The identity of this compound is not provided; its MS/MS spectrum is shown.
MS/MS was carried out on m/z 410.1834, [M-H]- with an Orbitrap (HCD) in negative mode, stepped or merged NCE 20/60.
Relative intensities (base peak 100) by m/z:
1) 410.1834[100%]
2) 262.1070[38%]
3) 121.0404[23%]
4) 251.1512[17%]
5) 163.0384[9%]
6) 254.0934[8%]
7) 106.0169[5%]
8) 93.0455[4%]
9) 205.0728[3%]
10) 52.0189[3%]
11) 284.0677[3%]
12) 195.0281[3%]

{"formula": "C21H25N5O4", "smiles": "Cc1ccc(-n2c(=O)[nH]c3c(C(=O)NCCN4CCOCC4)cn(C)c3c2=O)cc1"}
